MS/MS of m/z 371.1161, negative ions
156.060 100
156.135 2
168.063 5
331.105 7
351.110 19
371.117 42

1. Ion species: [M-H]-
2. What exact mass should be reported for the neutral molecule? 372.1232
3. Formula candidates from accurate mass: C16H19F3N4OS (+0.6 ppm), C15H26F2O4S2 (-1.8 ppm), C18H20ClF3N2O (+4.7 ppm), C16H14F2N8O (-6.7 ppm), C13H23ClF2N4O2S (+9.5 ppm); 111 CHNOPSFCl formulas within 10 ppm
4. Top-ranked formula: C16H19F3N4OS
5. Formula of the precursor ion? C16H18F3N4OS-
6. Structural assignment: CC(C)(C)c1nnc(NC(=O)NC(Cc2ccccc2)C(F)(F)F)s1
7. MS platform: Bruker timsTOF Pro 2
8. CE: 20 eV
9. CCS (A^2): 188.2
